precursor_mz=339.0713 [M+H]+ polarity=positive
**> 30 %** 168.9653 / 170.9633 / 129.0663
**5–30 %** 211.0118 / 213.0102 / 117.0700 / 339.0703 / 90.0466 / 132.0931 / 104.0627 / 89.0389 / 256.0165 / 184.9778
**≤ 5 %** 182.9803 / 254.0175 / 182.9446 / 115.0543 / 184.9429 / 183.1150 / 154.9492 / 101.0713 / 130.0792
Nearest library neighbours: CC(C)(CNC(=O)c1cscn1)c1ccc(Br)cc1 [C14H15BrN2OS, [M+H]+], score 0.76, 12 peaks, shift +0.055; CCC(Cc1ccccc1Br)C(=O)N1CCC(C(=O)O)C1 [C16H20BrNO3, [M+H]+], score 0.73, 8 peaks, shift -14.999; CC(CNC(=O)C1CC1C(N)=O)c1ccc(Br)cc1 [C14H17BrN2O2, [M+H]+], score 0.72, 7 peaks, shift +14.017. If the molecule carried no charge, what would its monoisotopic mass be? 338.0630. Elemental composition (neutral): C15H19BrN2O2. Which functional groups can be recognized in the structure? amide; benzene ring; aryl bromide. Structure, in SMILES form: CC(C)(CNC(=O)C(=O)NC1CC1)c1ccc(Br)cc1. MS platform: Bruker timsTOF Pro 2. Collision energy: stepped 20/40/60 eV. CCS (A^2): 168.6.
